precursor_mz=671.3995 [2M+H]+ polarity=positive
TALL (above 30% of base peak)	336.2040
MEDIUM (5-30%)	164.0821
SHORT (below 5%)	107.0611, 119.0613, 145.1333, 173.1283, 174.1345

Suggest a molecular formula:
C16H25N5O3
Assign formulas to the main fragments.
336.2040 C16H26N5O3+; 164.0821 C8H10N3O+
Equivalents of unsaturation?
7
Which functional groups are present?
amide, lactam, methoxy, secondary amine, pyrrolidine, pyrazole
Translate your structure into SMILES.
COCCN1CCCN(C(=O)c2cn[nH]c2C2CCNC2)CC1=O
MS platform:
Bruker timsTOF Pro 2
Energy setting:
stepped 20/40/60 eV
CCS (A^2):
255.4
